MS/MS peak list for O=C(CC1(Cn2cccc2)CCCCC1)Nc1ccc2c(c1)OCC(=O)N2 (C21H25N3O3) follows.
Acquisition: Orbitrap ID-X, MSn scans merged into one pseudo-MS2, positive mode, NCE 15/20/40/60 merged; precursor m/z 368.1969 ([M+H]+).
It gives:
**STRONG, over 30%** 204.1383
**MEDIUM, 5 to 30%** 55.0178, 67.0542, 68.0494, 80.0494, 95.0855, 186.1277
**WEAK, up to 5%** 91.0542
